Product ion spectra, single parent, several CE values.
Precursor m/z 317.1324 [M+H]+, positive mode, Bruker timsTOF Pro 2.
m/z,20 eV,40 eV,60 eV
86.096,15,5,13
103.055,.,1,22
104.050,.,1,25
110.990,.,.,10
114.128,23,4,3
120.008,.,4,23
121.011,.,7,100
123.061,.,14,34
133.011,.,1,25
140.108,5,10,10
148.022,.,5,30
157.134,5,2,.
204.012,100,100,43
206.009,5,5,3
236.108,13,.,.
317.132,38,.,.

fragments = 204.012 C10H6NO2S+, 148.022 C8H6NS+, 140.108 C8H14NO+, 120.008 C6H2NO2+, 114.128 C7H16N+, 104.050 C7H6N+, 86.096 C5H12N+
formula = C17H20N2O2S
smiles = CCC1CCCCN1C(=O)c1ccc(-c2cccs2)[nH]c1=O
